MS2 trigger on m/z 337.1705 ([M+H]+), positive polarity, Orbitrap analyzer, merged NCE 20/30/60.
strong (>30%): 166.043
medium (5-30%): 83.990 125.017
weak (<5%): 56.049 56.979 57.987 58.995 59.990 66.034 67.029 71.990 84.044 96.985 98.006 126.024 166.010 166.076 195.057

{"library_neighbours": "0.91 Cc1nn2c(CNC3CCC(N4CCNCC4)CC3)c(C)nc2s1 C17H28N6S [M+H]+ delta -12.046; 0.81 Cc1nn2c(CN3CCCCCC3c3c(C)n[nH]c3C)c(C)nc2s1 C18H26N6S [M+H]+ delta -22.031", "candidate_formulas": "C13H25FN4O3S (+0.2 ppm), C16H24N4O2S (+3.6 ppm), C23H25Cl (-3.7 ppm); 20 CHNOPSFCl formulas within 5 ppm", "formula": "C16H24N4O2S", "fragments": "166.043 C7H8N3S+", "rdbe": "7", "smiles": "Cc1nn2c(CNC3CCOC4(CCOCC4)C3)c(C)nc2s1"}
